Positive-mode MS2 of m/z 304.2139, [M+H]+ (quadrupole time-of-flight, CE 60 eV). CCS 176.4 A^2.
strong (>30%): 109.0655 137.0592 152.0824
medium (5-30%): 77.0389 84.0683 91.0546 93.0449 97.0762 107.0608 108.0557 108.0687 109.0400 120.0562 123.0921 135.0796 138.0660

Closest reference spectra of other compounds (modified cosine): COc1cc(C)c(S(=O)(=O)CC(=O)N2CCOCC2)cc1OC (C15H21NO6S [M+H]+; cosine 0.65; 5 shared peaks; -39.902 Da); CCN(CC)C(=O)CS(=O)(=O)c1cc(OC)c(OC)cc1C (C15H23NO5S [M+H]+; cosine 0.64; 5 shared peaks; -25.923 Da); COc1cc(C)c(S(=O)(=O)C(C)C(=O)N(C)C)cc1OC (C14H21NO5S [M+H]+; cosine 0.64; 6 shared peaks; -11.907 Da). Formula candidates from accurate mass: C16H25N5O (+2.4 ppm), C16H33NS2 (+3.9 ppm), C13H29N5OS (-8.8 ppm); 8 CHNOPSFCl formulas within 10 ppm. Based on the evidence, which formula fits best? C16H25N5O. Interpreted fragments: 152.0824 C7H10N3O+; 137.0592 C6H7N3O+; 109.0400 C5H5N2O+. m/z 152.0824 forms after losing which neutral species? C9H16N2. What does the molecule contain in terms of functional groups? methoxy; tertiary amine; nitrile; piperazine. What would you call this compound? 5-[4-(6-methoxypyrazin-2-yl)piperazin-1-yl]-4,4-dimethylpentanenitrile. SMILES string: COc1cncc(N2CCN(CC(C)(C)CCC#N)CC2)n1.
